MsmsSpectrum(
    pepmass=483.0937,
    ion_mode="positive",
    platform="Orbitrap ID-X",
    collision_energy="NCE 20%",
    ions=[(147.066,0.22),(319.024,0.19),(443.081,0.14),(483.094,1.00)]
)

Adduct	[M+H]+
Candidate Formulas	C23H14ClF3N6O (-1.1 ppm), C20H14F4N4O6 (+3.1 ppm), C30H20Cl2O2 (+5.0 ppm); 249 CHNOPSFCl formulas within 5 ppm
Formula	C23H14ClF3N6O
Name	Seletalisib
Smiles	[O-][n+]1cccc(-c2nc3c(Cl)cccc3cc2C(Nc2ncnc3cccnc23)C(F)(F)F)c1
